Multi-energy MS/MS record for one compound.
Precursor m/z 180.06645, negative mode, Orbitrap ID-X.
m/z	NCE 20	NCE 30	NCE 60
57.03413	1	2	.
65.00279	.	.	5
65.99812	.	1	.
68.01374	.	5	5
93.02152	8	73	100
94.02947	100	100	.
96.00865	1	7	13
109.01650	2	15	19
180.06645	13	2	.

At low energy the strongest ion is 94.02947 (C5H4NO-), but at high energy 93.02152 (C5H3NO-) outgrows it.
1. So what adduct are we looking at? [M-H]-
2. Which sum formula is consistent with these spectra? C9H11NO3
3. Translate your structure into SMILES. CC(C)Oc1cncc(C(=O)O)c1
4. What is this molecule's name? 5-Isopropoxynicotinic acid
